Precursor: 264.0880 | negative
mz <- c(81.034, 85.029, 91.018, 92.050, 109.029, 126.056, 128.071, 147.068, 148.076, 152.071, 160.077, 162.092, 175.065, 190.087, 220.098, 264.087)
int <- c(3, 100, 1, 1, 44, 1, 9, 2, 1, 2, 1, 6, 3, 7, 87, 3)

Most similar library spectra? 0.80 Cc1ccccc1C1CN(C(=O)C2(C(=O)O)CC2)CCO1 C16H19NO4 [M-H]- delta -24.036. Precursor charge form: [M-H]-. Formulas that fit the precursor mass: C9H11F4N5 (+0.8 ppm), C13H15NO5 (+1.0 ppm), C14H11N5O (-4.1 ppm), C14H16FNOS (+6.1 ppm); 14 CHNOPSFCl formulas within 10 ppm. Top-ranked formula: C13H15NO5. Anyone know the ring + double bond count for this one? 7. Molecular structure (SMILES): O=C(O)C1(C(=O)N2CCOC(c3ccco3)C2)CC1. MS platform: Bruker timsTOF Pro 2. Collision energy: 20 eV. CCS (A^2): 183.4.
